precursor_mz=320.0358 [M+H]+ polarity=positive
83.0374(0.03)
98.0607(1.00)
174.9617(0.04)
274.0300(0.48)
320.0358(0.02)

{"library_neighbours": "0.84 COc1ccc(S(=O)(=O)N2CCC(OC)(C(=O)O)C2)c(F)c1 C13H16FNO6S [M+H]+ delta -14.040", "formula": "C12H14ClNO5S", "smiles": "COC1(C(=O)O)CCN(S(=O)(=O)c2cccc(Cl)c2)C1", "name": "1-(3-chlorobenzenesulfonyl)-3-methoxypyrrolidine-3-carboxylic acid", "instrument": "Bruker timsTOF Pro 2", "collision_energy": "20 eV", "ccs": "164.7"}
